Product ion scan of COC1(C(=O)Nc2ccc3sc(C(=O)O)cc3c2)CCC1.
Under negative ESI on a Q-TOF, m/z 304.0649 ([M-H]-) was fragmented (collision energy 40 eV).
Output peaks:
122.047,4 147.016,4[C8H5NS-] 174.002,20[C9H4NOS-] 217.021,3[C11H7NO2S-] 232.044,100[C12H10NO2S-] 260.075,42[C14H14NO2S-]
Collision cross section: 193.8
